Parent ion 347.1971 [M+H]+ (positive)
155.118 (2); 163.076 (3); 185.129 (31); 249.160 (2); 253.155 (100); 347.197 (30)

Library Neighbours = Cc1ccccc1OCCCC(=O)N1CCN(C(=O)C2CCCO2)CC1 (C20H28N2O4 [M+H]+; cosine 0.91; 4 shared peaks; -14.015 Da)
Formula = C19H26N2O4
Groups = amide; benzene ring; piperazine
Name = 1-[4-(oxolane-2-carbonyl)piperazin-1-yl]-4-phenoxybutan-1-one
Smiles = O=C(CCCOc1ccccc1)N1CCN(C(=O)C2CCCO2)CC1
Instrument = Bruker timsTOF Pro 2
Collision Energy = 20 eV
Ccs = 188.7
